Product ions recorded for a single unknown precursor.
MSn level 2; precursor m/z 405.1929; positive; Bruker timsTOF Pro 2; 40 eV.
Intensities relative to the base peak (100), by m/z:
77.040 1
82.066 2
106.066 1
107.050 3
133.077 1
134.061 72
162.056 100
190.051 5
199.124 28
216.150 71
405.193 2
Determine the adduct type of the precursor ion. [M+H]+
Neutral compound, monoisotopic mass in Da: 404.1848
What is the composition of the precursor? C23H25N4O3+
Calculated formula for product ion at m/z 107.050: C7H7O+
Determine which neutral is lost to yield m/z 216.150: C10H7NO3
Elemental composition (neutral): C23H24N4O3
SMILES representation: O=C(CN1C(=O)COc2ccccc21)N1CCC(Cc2nc3ccccc3[nH]2)CC1
